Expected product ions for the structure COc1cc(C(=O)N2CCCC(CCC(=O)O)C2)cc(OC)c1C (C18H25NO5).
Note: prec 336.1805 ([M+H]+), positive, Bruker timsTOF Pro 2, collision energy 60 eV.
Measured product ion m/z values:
77.0389	22	C6H5+
78.0468	8	C6H6+
79.0546	17	C6H7+
80.0623	7	C6H8+
91.0546	100	C7H7+
93.0337	6	C6H5O+
93.0702	12	C7H9+
95.0859	13	C7H11+
96.0809	8	C6H10N+
108.0574	24	C7H8O+
121.0288	37
123.0811	40	C8H11O+
135.0445	7	C8H7O2+
136.0524	49	C8H8O2+
151.0761	14	C9H11O2+
179.0709	16	C10H11O3+
